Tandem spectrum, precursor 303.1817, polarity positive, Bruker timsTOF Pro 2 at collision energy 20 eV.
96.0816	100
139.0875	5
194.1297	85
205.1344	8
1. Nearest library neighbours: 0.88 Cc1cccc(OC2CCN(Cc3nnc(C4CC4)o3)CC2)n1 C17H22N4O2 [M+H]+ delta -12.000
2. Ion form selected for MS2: [M+H]+
3. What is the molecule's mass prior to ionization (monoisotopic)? 302.1743
4. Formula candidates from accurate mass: C16H22N4O2 (+0.5 ppm), C16H30OS2 (+2.0 ppm), C15H26O6 (+4.9 ppm), C12H18N10 (+9.4 ppm); 17 CHNOPSFCl formulas within 10 ppm
5. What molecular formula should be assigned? C16H22N4O2
6. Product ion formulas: 205.1344 C12H17N2O+; 194.1297 C10H16N3O+; 96.0816 C6H10N+
7. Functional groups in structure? tertiary amine; pyridine; piperidine
8. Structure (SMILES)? n1nc(CN2CCC(Oc3cccc(C)n3)CC2)oc1CC
9. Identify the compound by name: 2-({1-[(5-ethyl-1,3,4-oxadiazol-2-yl)methyl]piperidin-4-yl}oxy)-6-methylpyridine
